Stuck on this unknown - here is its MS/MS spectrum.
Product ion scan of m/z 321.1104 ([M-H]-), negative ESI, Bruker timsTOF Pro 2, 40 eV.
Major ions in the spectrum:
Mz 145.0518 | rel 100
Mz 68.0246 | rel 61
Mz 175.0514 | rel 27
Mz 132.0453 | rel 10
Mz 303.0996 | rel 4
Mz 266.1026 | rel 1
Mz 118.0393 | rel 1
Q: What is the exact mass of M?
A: 322.1178
Q: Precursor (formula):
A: C16H13N6O2-
Q: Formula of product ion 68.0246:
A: C2H2N3-
Q: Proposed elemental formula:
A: C16H14N6O2
Q: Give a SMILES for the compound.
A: Cc1ccc(C(N)=O)cc1NC(=O)c1ccnc(-n2cncn2)c1
